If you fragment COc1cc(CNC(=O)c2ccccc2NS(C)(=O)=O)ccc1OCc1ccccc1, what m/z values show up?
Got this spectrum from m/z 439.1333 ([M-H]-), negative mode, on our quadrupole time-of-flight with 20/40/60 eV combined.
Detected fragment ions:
strong (>30%): 254.070 269.094 348.079 439.134
medium (5-30%): 134.025 135.033 150.056 253.062
